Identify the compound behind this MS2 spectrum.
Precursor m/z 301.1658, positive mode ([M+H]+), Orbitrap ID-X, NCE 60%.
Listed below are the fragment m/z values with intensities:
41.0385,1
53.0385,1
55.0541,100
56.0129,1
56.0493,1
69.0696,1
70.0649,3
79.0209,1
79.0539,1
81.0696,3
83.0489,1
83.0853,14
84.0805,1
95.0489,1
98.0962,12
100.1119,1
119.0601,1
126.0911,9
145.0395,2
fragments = 126.0911 C7H12NO+, 98.0962 C6H12N+, 83.0853 C6H11+, 81.0696 C6H9+, 70.0649 C4H8N+, 55.0541 C4H7+
formula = C16H20N4O2
groups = urea; benzene ring
smiles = O=C(NCc1nc(-c2ccccc2)no1)N1CCCCCC1
